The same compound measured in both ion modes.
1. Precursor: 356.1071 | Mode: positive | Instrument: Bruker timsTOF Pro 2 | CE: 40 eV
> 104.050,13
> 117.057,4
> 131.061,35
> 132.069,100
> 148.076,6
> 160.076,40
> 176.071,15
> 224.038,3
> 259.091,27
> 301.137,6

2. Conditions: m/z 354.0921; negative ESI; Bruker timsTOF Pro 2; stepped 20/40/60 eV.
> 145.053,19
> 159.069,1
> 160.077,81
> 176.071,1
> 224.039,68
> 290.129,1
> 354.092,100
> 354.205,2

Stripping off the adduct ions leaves 355.0998 from 356.1071 as [M+H]+; 355.0994 from 354.0921 as [M-H]-.
Q: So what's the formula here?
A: C18H17N3O3S
Q: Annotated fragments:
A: from the [M-H]- precursor, 224.039 C10H10NO3S-; 160.077 C10H10NO-; 145.053 C9H7NO-
Q: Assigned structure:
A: CC1(C)C(=O)Nc2ccc(S(=O)(=O)Nc3cccc4cc[nH]c34)cc21
